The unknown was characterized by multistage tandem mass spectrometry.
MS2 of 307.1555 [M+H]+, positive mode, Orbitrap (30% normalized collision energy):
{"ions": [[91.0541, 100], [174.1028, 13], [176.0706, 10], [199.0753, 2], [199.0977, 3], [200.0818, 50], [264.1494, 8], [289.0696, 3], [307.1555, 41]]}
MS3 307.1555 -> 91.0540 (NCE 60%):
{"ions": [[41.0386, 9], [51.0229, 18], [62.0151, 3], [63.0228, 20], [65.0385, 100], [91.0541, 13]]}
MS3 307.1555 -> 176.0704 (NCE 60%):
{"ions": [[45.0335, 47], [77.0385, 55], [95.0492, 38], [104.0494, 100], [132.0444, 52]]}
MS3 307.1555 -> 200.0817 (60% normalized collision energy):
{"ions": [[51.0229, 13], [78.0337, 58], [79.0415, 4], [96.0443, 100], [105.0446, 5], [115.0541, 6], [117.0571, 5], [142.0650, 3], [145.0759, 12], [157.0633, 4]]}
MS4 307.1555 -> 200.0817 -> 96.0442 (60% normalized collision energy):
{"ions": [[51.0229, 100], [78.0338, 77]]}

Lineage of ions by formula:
C18H19N4O+ -(C11H12N4O)-> C7H7+
C18H19N4O+ -(C7H9N)-> C11H10N3O+
From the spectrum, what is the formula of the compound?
C18H18N4O
Top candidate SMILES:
CCc1c(C(=O)NCc2ccccc2)cnn1-c1ccccn1
